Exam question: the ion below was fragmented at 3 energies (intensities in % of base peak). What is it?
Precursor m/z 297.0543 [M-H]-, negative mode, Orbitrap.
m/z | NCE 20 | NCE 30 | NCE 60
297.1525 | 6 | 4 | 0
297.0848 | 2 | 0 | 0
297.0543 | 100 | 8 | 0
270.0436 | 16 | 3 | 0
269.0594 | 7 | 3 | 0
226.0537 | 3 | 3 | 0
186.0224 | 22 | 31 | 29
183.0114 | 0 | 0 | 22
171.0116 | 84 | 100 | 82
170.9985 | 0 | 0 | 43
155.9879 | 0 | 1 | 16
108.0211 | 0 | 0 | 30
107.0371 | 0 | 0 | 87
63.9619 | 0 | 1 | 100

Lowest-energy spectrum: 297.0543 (C12H13N2O5S-) on top. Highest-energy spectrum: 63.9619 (O2S-) on top.
Fragments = 270.0436 C11H12NO5S-, 186.0224 C7H8NO3S-, 183.0114 C8H7O3S-, 171.0116 C7H7O3S-, 170.9985 C6H5NO3S-, 155.9879 C6H4O3S-, 63.9619 O2S-
Formula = C12H14N2O5S
Smiles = COc1ccc(S(=O)(=O)NC2CCC(=O)NC2=O)cc1
